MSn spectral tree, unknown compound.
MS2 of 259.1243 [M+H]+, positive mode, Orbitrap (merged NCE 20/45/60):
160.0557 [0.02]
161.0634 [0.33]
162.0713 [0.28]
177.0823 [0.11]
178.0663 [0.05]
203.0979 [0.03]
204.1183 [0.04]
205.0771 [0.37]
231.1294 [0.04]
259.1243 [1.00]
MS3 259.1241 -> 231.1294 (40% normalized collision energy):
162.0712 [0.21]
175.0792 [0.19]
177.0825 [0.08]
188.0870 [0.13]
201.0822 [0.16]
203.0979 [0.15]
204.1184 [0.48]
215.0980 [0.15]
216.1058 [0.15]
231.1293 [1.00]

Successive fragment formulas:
C15H16FN2O+ -(CO)-> C14H16FN2+
formula	C15H15FN2O
smiles	C1CC1CNC(=O)c1cc(C)nc2cc(F)ccc12
